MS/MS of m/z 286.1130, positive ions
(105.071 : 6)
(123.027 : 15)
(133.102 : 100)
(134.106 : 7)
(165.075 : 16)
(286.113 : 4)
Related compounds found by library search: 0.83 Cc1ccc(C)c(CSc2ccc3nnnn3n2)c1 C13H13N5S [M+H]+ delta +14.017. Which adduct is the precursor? [M+H]+. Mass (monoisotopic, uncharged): 285.1048. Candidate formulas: C15H21Cl2N (+2.2 ppm), C14H15N5S (+3.2 ppm), C10H15N5O5 (-5.6 ppm), C6H11F4N9 (-5.7 ppm); 27 CHNOPSFCl formulas within 10 ppm. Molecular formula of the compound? C14H15N5S. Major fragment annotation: 165.075 C10H13S+; 133.102 C10H13+; 123.027 C7H7S+; 105.071 C8H9+. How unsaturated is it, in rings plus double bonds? 10. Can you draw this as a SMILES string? CC(C)c1ccc(CSc2ccc3nnnn3n2)cc1. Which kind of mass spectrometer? Bruker timsTOF Pro 2. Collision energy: 20 eV. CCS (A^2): 174.4.
